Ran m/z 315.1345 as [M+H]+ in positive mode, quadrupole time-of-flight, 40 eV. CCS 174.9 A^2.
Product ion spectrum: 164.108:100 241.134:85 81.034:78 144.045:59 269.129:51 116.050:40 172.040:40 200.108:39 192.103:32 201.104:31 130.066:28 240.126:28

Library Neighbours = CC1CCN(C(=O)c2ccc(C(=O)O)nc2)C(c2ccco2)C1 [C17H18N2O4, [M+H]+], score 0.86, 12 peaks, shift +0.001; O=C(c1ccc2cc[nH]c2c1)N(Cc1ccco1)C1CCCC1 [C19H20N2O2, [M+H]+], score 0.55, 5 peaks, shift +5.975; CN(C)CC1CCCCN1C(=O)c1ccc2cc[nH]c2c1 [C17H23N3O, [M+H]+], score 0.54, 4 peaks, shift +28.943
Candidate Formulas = C17H24ClFS (+0.3 ppm), C10H18N8O2S (-0.4 ppm), C17H18N2O4 (+1.8 ppm), C15H20F2N2OS (+2.5 ppm), C8H17F3N8S (+7.4 ppm); 48 CHNOPSFCl formulas within 10 ppm
Formula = C17H18N2O4
Fragments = 241.134 C15H17N2O+, 164.108 C10H14NO+, 81.034 C5H5O+
Smiles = O=C(O)c1ccc(C(=O)N2CCCCCC2c2ccco2)cn1
